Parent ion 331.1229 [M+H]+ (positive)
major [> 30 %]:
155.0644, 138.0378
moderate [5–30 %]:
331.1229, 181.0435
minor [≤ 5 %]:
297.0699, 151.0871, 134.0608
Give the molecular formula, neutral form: C16H18N4O2S. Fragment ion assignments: 181.0435 C8H9N2OS+, 155.0644 C7H11N2S+, 138.0378 C7H8NS+. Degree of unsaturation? 10. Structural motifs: amide; urea; benzene ring; thiazole. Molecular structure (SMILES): s1cc(CNC(=O)NCc2cccc(C(N)=O)c2)nc1C1CC1. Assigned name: 3-[({[(2-cyclopropyl-1,3-thiazol-4-yl)methyl]carbamoyl}amino)methyl]benzamide. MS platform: Bruker timsTOF Pro 2. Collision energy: 20 eV. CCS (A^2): 169.3.
